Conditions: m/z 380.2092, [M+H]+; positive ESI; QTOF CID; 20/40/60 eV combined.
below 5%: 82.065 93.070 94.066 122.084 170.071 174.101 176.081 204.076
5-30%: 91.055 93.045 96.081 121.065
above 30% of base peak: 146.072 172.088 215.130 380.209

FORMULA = C21H25N5O2
DIAGNOSTIC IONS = 91.055 = benzyl/tropylium
GROUPS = amide; methoxy; tertiary amine; benzene ring; pyridine; piperidine
SMILES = C1(c2nnc3ccccn23)CCCN(CC(=O)NCc2ccccc2OC)C1
NAME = N-[(2-methoxyphenyl)methyl]-2-(3-{[1,2,4]triazolo[4,3-a]pyridin-3-yl}piperidin-1-yl)acetamide
